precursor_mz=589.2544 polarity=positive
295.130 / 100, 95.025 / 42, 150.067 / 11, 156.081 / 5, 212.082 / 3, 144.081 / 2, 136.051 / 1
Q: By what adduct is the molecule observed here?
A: [2M+H]+
Q: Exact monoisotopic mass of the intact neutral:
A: 294.1229
Q: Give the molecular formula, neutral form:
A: C15H14N6O
Q: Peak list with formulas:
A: 295.130 C15H15N6O+; 150.067 C7H8N3O+; 95.025 C4H3N2O+
Q: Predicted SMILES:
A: c1(C(=O)N2CC(n3cc(-c4ccccc4)nn3)C2)cc[nH]n1
Q: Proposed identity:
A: 4-phenyl-1-[1-(1H-pyrazole-3-carbonyl)azetidin-3-yl]-1H-1,2,3-triazole
Q: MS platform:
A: Bruker timsTOF Pro 2
Q: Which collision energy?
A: stepped 20/40/60 eV
Q: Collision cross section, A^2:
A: 230.8
